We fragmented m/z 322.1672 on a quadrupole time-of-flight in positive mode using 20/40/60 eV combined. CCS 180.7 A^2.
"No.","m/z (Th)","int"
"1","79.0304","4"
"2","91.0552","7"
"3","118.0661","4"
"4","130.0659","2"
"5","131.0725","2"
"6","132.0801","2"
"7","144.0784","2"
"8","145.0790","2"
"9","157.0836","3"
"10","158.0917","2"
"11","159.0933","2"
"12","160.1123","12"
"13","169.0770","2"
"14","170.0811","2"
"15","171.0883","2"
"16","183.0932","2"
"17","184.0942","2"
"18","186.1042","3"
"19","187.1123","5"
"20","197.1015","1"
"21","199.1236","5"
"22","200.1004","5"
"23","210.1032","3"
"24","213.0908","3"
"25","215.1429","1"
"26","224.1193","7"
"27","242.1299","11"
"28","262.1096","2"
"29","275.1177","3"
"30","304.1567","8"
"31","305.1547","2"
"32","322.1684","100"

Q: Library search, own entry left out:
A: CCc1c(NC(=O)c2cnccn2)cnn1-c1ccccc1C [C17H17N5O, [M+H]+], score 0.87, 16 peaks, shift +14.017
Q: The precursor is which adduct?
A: [M+H]+
Q: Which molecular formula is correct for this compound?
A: C18H19N5O
Q: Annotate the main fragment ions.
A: 304.1567 C18H18N5+; 242.1299 C14H16N3O+; 224.1193 C14H14N3+
Q: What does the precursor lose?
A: H2O (water) to 304.1567
Q: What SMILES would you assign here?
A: CCCc1c(NC(=O)c2cnccn2)cnn1-c1cccc(C)c1
